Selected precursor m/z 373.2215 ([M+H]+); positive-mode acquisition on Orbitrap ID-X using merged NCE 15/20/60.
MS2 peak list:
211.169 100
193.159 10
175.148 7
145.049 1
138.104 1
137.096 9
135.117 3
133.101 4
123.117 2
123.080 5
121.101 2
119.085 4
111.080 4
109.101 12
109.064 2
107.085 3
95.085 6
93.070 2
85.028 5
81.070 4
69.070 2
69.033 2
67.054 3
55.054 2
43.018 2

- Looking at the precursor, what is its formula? C19H33O7+
- Top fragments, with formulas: 211.169 C13H23O2+; 193.159 C13H21O+; 175.148 C13H19+; 137.096 C9H13O+; 123.080 C8H11O+; 109.101 C8H13+; 95.085 C7H11+; 85.028 C4H5O2+
- From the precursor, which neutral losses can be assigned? C6H10O5 (an anhydrohexose) to 211.169; C6H12O6 (a hexose) to 193.159
- Which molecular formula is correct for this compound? C19H32O7
- Name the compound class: Fatty Acyls / Fatty acyl glycosides
- Biosynthesis-based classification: Terpenoids; Apocarotenoids
- Proposed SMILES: C1(CO)OC(OC(C)CCC2=C(C)C(=O)CCC2(C)C)C(O)C(O)C1O
- Putative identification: Megastigm-5-en-4-one 9-glucoside
